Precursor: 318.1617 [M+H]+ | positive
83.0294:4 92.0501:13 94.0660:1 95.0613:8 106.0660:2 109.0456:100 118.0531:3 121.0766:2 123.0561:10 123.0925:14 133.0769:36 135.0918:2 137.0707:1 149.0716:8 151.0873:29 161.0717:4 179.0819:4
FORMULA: C17H20FN3O2
PRECURSOR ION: C17H21FN3O2+
SMILES: CN(Cc1ccc(F)cc1)C(=O)c1cn(C)nc1C1CCOC1
INSTRUMENT: Bruker timsTOF Pro 2
COLLISION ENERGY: 40 eV
CCS: 173.7
